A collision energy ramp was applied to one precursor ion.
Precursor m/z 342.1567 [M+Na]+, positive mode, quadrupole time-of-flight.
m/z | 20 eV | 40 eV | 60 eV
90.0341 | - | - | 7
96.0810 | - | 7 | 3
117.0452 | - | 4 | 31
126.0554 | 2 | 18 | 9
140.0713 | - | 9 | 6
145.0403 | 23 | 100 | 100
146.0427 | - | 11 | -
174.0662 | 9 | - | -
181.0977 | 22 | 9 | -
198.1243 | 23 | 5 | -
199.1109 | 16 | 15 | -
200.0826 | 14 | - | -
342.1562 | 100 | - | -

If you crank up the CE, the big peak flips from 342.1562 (C20H21N3NaO+) to 145.0403 (C8H5N2O+).
formula: C20H21N3O
smiles: N#CC1(c2ccccc2)CC(NC2CCOC2c2cccnc2)C1
